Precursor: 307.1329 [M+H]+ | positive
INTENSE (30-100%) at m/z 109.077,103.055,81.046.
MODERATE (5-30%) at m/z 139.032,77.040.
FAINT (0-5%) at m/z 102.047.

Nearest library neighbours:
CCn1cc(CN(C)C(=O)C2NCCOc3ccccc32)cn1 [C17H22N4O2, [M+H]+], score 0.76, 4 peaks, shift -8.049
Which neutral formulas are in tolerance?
C15H19ClN4O (+2.9 ppm), C15H21F3OS (-2.9 ppm), C18H15FN4 (-8.0 ppm); 41 CHNOPSFCl formulas within 10 ppm
Give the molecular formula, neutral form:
C15H19ClN4O
Identify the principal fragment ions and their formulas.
139.032 C8H8Cl+, 109.077 C6H9N2+, 103.055 C8H7+, 81.046 C4H5N2+, 77.040 C6H5+
Enter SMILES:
CCn1ccc(CNC(=O)NC(C)c2ccc(Cl)cc2)n1
Common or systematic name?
1-[(1R)-1-(4-chlorophenyl)ethyl]-3-[(1-ethyl-1H-pyrazol-3-yl)methyl]urea
Which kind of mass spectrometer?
Bruker timsTOF Pro 2
CE:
60 eV
CCS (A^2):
172.1
